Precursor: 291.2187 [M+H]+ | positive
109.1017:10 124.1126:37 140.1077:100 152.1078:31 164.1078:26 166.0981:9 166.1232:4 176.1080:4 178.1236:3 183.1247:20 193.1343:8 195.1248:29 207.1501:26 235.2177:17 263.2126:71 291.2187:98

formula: C16H26N4O
precursor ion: C16H27N4O+
fragments: 195.1248 C9H15N4O+, 183.1247 C8H15N4O+, 166.0981 C8H12N3O+, 152.1078 C9H14NO+, 140.1077 C8H14NO+, 124.1126 C8H14N+, 109.1017 C8H13+
smiles: CC(C)CCn1cc(C(=O)N2CCC3CCCCC32)nn1
instrument: Bruker timsTOF Pro 2
collision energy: 20 eV
ccs: 175.3
